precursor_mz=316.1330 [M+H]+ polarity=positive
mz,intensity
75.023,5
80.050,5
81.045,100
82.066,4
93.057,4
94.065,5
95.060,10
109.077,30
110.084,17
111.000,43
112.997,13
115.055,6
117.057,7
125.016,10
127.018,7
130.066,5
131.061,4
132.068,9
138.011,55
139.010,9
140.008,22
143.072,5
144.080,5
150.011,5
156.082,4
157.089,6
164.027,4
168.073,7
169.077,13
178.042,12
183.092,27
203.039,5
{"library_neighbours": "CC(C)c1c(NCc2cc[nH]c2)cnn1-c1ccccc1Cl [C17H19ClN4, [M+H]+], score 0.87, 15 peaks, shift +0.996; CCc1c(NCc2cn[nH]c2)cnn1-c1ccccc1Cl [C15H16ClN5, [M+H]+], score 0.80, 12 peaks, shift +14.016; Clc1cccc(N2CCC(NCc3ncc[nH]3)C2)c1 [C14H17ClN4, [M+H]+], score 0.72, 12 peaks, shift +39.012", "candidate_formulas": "C16H18ClN5 (+2.1 ppm), C14H17N7S (-2.8 ppm), C12H26ClNO4S (-4.4 ppm), C13H24ClF2NOS (+7.0 ppm), C9H17N9O2S (+9.9 ppm); 46 CHNOPSFCl formulas within 10 ppm", "formula": "C16H18ClN5", "smiles": "c1(NCc2cn[nH]c2)cnn(-c2ccccc2Cl)c1C(C)C", "instrument": "Bruker timsTOF Pro 2", "collision_energy": "60 eV", "ccs": "175.0"}
